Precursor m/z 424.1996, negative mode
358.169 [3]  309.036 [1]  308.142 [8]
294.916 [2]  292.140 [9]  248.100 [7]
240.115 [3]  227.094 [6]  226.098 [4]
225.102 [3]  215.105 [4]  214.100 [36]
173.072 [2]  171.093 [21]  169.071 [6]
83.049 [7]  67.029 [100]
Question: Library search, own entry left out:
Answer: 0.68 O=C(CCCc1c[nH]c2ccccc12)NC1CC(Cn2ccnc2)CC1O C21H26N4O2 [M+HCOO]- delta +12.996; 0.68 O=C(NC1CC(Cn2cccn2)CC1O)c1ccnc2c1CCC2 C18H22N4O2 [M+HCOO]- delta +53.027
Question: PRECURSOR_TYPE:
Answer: [M+HCOO]-
Question: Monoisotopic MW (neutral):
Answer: 379.2008
Question: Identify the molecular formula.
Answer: C21H25N5O2
Question: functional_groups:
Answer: amide; alcohol; benzene ring; pyrazole
Question: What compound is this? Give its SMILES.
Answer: Cc1ccc(C(=O)NC2CC(Cn3cccn3)CC2O)cc1-c1cnn(C)c1
Question: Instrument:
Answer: Bruker timsTOF Pro 2
Question: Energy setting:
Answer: 60 eV
Question: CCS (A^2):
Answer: 219.5
